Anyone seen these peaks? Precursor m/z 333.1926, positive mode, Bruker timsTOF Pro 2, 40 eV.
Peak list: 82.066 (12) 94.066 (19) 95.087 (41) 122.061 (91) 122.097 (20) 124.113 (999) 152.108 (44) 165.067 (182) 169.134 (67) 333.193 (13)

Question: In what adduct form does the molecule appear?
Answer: [M+H]+
Question: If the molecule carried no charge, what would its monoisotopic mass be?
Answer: 332.1848
Question: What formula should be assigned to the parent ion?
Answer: C17H25N4O3+
Question: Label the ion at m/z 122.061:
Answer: C7H8NO+
Question: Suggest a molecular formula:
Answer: C17H24N4O3
Question: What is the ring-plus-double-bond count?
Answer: 8
Question: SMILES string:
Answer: O=C(NCc1cn(C2CC2)c(=O)[nH]c1=O)C12CCCCC1NCC2
